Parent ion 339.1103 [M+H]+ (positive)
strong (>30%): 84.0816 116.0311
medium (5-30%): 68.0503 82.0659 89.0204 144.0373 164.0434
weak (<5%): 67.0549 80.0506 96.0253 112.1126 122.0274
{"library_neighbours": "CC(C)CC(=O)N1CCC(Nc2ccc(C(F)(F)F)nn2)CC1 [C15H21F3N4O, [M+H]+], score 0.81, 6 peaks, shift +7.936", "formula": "C12H17F3N4O2S", "diagnostic_ions": "84.0816 = tetrahydropyridinium (piperidine type)", "groups": "sulfonamide; piperidine; trifluoromethyl", "name": "N-[1-(ethanesulfonyl)piperidin-4-yl]-6-(trifluoromethyl)pyridazin-3-amine", "smiles": "CCS(=O)(=O)N1CCC(Nc2ccc(C(F)(F)F)nn2)CC1", "instrument": "Bruker timsTOF Pro 2", "collision_energy": "60 eV", "ccs": "169.8"}
